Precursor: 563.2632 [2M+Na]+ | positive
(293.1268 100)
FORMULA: C16H18N2O2
FRAGMENTS: 293.1268 C16H18N2NaO2+
INSTRUMENT: Bruker timsTOF Pro 2
COLLISION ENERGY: 20/40/60 eV combined
CCS: 245.5
